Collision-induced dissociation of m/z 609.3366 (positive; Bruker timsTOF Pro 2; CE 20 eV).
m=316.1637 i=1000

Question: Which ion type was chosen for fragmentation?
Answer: [2M+Na]+
Question: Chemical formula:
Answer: C15H23N3O3
Question: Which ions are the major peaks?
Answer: 316.1637 C15H23N3NaO3+
